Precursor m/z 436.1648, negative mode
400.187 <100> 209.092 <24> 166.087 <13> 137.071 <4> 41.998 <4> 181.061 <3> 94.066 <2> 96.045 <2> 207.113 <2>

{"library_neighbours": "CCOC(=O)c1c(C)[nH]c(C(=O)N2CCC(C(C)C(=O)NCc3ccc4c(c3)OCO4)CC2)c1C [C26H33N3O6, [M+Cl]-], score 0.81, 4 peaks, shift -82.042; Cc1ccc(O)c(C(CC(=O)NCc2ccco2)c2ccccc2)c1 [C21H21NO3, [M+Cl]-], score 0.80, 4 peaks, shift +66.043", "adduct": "[M+Cl]-", "neutral_mass": "401.1951", "formula": "C21H27N3O5", "diagnostic_ions": "41.998 = cyanate", "smiles": "c1(C)[nH]c(C(=O)N2CCCC(C(=O)NCc3ccco3)C2)c(C)c1C(=O)OCC", "name": "ETHYL 5-(3-{[(FURAN-2-YL)METHYL]CARBAMOYL}PIPERIDINE-1-CARBONYL)-2,4-DIMETHYL-1H-PYRROLE-3-CARBOXYLATE", "instrument": "Orbitrap ID-X, MSn scans merged into one pseudo-MS2", "collision_energy": "merged NCE 15/20/40/60"}
